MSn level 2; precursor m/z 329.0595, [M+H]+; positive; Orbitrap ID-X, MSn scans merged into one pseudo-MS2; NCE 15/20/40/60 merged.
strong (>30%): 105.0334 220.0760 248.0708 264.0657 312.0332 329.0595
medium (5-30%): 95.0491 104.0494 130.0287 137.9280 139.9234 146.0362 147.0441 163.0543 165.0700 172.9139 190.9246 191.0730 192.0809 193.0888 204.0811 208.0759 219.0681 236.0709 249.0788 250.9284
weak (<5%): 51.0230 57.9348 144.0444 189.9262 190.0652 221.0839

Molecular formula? C16H12N2O4S
Structure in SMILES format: NS(=O)(=O)c1ccc(NC2=CC(=O)c3ccccc3C2=O)cc1
